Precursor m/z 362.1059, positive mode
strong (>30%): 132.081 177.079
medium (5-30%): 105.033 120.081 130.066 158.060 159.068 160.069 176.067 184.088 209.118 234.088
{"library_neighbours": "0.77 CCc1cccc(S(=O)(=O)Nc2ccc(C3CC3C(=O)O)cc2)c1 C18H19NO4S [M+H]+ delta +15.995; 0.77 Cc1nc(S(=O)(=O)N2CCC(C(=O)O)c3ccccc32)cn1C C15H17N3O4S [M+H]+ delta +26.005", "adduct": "[M+H]+", "neutral_mass": "361.0984", "candidate_formulas": "C18H19NO5S (+0.6 ppm), C15H21Cl2N3O3 (+7.3 ppm), C11H19F3N3O5P (-7.8 ppm), C12H19ClF3N3O4 (-8.3 ppm); 99 CHNOPSFCl formulas within 10 ppm", "formula": "C18H19NO5S", "precursor_ion": "C18H20NO5S+", "fragments": "177.079 C10H11NO2+; 132.081 C9H10N+; 130.066 C9H8N+", "groups": "carboxylic acid; methoxy; aniline nitrogen; sulfonamide; benzene ring", "smiles": "COCc1ccc(S(=O)(=O)Nc2ccc(C3CC3C(=O)O)cc2)cc1", "instrument": "Bruker timsTOF Pro 2", "collision_energy": "40 eV", "ccs": "193.1"}
